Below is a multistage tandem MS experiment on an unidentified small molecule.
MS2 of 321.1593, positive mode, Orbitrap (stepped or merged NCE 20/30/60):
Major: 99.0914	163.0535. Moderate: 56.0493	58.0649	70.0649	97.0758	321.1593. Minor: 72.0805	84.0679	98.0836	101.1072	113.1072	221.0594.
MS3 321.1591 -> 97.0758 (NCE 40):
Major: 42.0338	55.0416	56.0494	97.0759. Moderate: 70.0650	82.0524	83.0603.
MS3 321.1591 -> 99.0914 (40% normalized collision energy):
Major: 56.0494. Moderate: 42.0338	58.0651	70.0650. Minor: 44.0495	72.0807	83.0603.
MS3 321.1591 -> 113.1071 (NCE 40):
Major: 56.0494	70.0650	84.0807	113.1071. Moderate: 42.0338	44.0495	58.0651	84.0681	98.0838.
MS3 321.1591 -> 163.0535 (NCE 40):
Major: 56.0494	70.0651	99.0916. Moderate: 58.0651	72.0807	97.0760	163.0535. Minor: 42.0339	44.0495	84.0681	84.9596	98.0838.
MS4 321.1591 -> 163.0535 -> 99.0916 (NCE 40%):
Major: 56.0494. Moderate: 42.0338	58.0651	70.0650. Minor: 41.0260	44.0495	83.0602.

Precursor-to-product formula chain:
C12H25N4O4S+ -(C7H16N2O4S)-> C5H9N2+
C12H25N4O4S+ -(C7H14N2O4S)-> C5H11N2+
C12H25N4O4S+ -(C6H12N2O4S)-> C6H13N2+
C12H25N4O4S+ -(C7H14N2O2)-> C5H11N2O2S+ -(O2S)-> C5H11N2+
Which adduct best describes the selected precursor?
[M+H]+
Molecular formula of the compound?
C12H24N4O4S
Elucidated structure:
C(=O)(O)C(C)N1CCN(S(=O)(=O)N2CCN(C)CC2)CC1
